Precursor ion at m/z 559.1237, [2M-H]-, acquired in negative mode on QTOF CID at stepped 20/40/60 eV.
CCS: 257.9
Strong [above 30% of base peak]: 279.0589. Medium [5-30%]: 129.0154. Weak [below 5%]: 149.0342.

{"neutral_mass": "280.0659", "formula": "C13H10F2N2O3", "fragments": "279.0589 C13H9F2N2O3-"}
